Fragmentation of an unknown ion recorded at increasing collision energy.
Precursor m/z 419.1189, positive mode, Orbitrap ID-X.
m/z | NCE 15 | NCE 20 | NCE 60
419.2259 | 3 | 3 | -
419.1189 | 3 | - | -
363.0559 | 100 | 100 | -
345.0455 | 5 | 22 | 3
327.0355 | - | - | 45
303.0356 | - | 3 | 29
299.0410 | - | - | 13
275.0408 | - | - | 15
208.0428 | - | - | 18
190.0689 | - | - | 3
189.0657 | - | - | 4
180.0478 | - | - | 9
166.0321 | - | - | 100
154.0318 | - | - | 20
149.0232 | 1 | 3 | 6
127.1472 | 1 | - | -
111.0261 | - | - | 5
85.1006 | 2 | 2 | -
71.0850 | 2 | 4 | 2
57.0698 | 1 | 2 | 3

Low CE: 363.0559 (C17H16ClN2O3S+) most intense. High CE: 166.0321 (C8H8NOS+) most intense.
adduct: [M+H]+
fragments: 363.0559 C17H16ClN2O3S+; 345.0455 C17H14ClN2O2S+; 327.0355 C17H12ClN2OS+; 303.0356 C15H12ClN2OS+; 299.0410 C16H12ClN2S+; 275.0408 C14H12ClN2S+; 208.0428 C10H10NO2S+; 166.0321 C8H8NOS+
formula: C21H23ClN2O3S
smiles: Cc1sc2c(c1C)C(c1ccc(Cl)cc1)=NC(CC(=O)OC(C)(C)C)C(=O)N2
